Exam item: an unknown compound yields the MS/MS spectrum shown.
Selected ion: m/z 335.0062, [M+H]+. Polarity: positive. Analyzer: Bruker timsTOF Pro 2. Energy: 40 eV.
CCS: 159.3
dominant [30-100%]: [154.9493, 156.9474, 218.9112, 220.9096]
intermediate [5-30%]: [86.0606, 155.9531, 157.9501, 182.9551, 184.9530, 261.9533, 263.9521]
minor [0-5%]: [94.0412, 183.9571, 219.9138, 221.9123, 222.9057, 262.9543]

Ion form [M+H]+; neutral M computed as 335.0062 - 1.0073 = 333.9989.
Elemental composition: C11H15BrN2O3S, +0.7 ppm, RDBE 5.
Fragment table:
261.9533 C8H9BrNO2S+, loss of C3H7NO
218.9112 C6H4BrO2S+, loss of C5H12N2O
154.9493 C6H4Br+, loss of C5H12N2O3S
86.0606 C4H8NO+, loss of C7H8BrNO2S
Interpreted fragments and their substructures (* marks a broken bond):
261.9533 *CN(C)S(=O)(=O)c1ccccc1Br
218.9112 *S(=O)(=O)c1ccccc1Br
154.9493 *c1ccccc1Br
86.0606 *CCC(=O)NC
Thus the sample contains N-methyl-3-(N-methyl-2-bromobenzenesulfonamido)propanamide (C11H15BrN2O3S), drawn as CNC(=O)CCN(C)S(=O)(=O)c1ccccc1Br.
